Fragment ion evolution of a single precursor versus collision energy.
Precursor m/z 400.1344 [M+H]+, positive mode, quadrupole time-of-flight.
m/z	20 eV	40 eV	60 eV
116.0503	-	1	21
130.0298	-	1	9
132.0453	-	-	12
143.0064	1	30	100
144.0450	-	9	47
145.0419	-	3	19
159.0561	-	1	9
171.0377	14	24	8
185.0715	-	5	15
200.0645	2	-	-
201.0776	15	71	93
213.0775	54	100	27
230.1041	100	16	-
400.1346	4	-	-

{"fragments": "230.1041 C11H12N5O+, 213.0775 C11H9N4O+, 201.0776 C10H9N4O+, 171.0377 C9H9ClF+", "formula": "C20H19ClFN5O", "smiles": "Cn1c(=O)c2ccccc2n2c(CNC(C)(C)c3cccc(Cl)c3F)nnc12"}
